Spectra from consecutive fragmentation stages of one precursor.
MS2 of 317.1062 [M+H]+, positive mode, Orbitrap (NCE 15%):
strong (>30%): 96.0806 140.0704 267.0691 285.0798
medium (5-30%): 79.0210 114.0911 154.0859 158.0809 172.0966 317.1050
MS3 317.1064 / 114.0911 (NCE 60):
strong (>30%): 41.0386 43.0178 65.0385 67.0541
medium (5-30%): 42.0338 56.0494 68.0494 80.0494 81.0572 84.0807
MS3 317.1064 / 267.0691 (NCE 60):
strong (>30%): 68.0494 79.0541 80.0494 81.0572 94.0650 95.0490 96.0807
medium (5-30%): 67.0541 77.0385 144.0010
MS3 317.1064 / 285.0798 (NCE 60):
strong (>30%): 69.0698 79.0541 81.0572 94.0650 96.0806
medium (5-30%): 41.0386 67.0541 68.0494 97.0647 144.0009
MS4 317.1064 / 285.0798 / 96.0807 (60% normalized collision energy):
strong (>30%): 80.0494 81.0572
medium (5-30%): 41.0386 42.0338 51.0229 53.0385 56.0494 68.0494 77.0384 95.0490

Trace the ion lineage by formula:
C14H19ClFN2O3+, minus C8H7ClFNO2 gives C6H12NO+
C14H19ClFN2O3+, minus CH6O2 gives C13H13ClFN2O+
C14H19ClFN2O3+, minus CH4O gives C13H15ClFN2O2+, minus C7H5ClFNO2 gives C6H10N+
FORMULA	C14H18ClFN2O3
SMILES	COC1(CO)CCN(C(=O)Nc2cccc(F)c2Cl)CC1
